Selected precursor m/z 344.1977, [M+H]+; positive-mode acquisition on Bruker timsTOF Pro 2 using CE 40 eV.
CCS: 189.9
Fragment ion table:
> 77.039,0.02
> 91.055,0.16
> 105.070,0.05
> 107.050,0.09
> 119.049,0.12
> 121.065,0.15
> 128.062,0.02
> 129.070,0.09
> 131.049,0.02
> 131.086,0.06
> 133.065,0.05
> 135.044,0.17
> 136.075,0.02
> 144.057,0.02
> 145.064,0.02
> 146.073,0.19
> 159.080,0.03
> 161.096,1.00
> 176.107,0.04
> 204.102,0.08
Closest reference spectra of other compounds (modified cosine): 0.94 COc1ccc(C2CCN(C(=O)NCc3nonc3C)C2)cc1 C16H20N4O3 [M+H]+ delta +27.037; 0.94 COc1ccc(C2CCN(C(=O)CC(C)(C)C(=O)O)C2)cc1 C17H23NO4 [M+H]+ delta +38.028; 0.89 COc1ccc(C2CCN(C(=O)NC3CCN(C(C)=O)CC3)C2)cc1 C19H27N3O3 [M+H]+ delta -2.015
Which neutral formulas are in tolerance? C13H31Cl2N5O (-0.4 ppm), C16H26FN3O4 (-0.9 ppm), C19H25N3O3 (+2.4 ppm), C11H30ClN7OS (-4.9 ppm), C24H25NO (-9.3 ppm); 39 CHNOPSFCl formulas within 10 ppm
MolecularFormula: C19H25N3O3
Anything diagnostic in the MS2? 91.055 = benzyl/tropylium
Detected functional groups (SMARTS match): methoxy; urea; benzene ring; pyrrolidine
Can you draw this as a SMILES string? COc1ccc(C2CCN(C(=O)Nc3c(C)noc3C(C)C)C2)cc1
